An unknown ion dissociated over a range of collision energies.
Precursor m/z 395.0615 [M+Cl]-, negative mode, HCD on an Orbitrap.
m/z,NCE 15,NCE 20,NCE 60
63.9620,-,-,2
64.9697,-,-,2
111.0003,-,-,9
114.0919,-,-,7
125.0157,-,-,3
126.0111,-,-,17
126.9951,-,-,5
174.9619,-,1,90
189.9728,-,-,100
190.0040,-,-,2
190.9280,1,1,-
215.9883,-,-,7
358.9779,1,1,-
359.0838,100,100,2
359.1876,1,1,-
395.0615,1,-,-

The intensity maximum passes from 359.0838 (C15H20ClN2O4S-) at low energy to 189.9728 (C6H5ClNO2S-) at high energy.
Q: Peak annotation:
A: 359.0838 C15H20ClN2O4S-; 189.9728 C6H5ClNO2S-; 174.9619 C6H4ClO2S-
Q: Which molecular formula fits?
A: C15H21ClN2O4S
Q: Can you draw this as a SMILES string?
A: CC(NS(=O)(=O)c1ccc(Cl)cc1)C(=O)NCC1(O)CCCC1
